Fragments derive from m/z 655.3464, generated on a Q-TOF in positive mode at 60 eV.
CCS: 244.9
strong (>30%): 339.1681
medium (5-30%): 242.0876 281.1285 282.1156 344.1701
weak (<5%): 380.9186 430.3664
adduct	[2M+Na]+
formula	C18H24N2O3
smiles	COc1ccc2c(c1)N(C(=O)CC1CCCC(=O)N1)CCCC2
